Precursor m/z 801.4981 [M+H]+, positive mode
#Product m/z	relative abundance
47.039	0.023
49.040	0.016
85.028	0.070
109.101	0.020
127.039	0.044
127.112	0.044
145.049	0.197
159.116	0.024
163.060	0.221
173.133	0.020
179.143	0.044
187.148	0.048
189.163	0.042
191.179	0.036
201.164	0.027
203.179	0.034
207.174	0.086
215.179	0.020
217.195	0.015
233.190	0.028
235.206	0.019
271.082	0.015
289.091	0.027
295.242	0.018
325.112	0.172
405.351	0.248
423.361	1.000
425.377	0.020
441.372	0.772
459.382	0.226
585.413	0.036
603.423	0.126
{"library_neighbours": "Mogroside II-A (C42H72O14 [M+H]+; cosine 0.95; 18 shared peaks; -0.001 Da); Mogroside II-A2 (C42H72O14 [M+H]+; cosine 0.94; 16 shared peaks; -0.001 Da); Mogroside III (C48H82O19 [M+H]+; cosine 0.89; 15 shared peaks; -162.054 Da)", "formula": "C42H72O14", "rdbe": "7", "class": "Steroids and steroid derivatives", "smiles": "CC(CCC(OC1OC(COC2OC(CO)C(O)C(O)C2O)C(O)C(O)C1O)C(C)(C)O)C1CCC2(C)C3CC=C4C(CCC(O)C4(C)C)C3(C)C(O)CC12C", "name": "Mogroside IIA1", "instrument": "Orbitrap ID-X", "collision_energy": "NCE 15%"}
